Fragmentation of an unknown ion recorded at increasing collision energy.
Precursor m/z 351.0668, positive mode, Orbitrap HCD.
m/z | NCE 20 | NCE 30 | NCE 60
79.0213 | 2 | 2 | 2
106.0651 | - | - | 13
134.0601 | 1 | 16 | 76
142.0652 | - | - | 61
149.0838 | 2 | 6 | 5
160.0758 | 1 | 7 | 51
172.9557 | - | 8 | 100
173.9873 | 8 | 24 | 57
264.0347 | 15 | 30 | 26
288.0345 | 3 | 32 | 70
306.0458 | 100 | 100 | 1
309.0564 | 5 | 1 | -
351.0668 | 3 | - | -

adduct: [M+H]+
fragments: 306.0458 C16H14Cl2NO+, 288.0345 C16H12Cl2N+, 264.0347 C14H12Cl2N+, 173.9873 C7H6Cl2N+, 160.0758 C10H10NO+, 142.0652 C10H8N+, 134.0601 C8H8NO+, 106.0651 C7H8N+
formula: C17H16Cl2N2O2
class: Carbonyl compounds
smiles: c1cc(C)cc(NC(C(N)=O)c2c(Cl)cccc2Cl)c1C(C)=O
name: loviride
